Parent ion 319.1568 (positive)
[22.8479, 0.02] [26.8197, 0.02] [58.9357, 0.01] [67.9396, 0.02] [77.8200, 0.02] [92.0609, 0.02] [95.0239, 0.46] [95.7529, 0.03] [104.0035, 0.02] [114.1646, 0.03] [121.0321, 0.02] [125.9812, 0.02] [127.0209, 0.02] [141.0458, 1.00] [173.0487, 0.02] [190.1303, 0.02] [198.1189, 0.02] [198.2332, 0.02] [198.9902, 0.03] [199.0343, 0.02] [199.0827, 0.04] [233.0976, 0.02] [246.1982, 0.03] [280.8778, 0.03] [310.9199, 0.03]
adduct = [M+H]+
formula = C16H19FN4O2
fragments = 141.0458 C6H6FN2O+; 95.0239 C4H3N2O+
smiles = CCNC(=O)c1ccc(C)c(NC(=O)c2cnn(CCF)c2)c1
name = N-[5-(ethylcarbamoyl)-2-methylphenyl]-1-(2-fluoroethyl)-1H-pyrazole-4-carboxamide
instrument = Bruker timsTOF Pro 2
collision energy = 60 eV
ccs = 201.6
